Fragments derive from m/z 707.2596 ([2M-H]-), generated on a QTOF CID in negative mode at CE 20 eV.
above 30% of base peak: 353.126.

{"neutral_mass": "354.1328", "formula": "C18H18N4O4"}
